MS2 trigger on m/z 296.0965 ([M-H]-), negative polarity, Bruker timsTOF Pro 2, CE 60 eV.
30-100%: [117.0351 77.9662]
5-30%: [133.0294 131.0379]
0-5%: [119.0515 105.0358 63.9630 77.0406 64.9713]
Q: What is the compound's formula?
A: C14H19NO4S
Q: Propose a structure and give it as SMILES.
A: S(=O)(=O)(NC(CO)CC(C)C)c1cc2ccccc2o1
Q: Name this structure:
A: N-(1-hydroxy-4-methylpentan-2-yl)-1-benzofuran-2-sulfonamide
